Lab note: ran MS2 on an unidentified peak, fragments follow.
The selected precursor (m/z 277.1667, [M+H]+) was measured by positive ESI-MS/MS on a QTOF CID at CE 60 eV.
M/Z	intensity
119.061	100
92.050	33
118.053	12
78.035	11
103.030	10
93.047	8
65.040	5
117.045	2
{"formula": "C14H20N4O2", "smiles": "Cn1cc(CN2CCCC(O)(CC(N)=O)C2)cc1C#N", "name": "2-{1-[(5-cyano-1-methyl-1H-pyrrol-3-yl)methyl]-3-hydroxypiperidin-3-yl}acetamide"}
